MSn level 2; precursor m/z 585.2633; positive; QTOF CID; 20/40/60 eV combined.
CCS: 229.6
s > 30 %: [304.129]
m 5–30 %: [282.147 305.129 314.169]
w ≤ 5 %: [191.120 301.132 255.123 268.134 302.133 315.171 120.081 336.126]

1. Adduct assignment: [2M+Na]+
2. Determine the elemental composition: C13H19N3O4
3. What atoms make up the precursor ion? C26H38N6NaO8+
4. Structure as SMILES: CC(C)n1ccc(C(=O)N2CCOC(CC(=O)O)C2)n1
